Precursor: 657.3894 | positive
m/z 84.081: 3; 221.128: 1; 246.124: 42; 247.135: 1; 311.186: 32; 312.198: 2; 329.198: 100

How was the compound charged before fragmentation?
[2M+H]+
Predicted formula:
C18H24N4O2
Functional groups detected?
amide, secondary amine, pyridine, piperidine
Structure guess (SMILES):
CCCc1nc(C(=O)N(Cc2ccccn2)C2CCNCC2)co1
Instrument:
Bruker timsTOF Pro 2
CE:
40 eV
Collision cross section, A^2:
273.2
